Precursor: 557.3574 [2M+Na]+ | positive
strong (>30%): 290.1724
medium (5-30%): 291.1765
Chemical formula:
C15H25NO3
Main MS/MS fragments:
290.1724 C15H25NNaO3+
MS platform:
Bruker timsTOF Pro 2
Energy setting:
20/40/60 eV combined
Collision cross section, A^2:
238.0
